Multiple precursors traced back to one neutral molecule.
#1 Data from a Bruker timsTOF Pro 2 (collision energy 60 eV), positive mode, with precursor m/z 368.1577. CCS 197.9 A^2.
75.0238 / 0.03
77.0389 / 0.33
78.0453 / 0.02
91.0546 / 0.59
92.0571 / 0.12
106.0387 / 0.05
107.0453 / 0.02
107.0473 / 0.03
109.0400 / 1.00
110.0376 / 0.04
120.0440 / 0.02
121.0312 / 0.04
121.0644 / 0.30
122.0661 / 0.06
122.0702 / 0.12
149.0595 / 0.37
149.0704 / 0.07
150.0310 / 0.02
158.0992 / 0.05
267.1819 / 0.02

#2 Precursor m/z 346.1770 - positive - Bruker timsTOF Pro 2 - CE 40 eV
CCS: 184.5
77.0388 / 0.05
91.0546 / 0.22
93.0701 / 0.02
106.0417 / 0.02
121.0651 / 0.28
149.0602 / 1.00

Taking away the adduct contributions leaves 345.1685 from 368.1577 as [M+Na]+, 345.1697 from 346.1770 as [M+H]+.
{"formula": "C18H23N3O4", "fragments": "from the [M+Na]+ precursor, 158.0992 C11H12N+; 109.0400 C5H5N2O+; 91.0546 C7H7+; 77.0389 C6H5+; 75.0238 C6H3+", "smiles": "n1c(C2COCCN2C(=O)c2ccc(C)c(OC)c2)noc1C(C)C"}
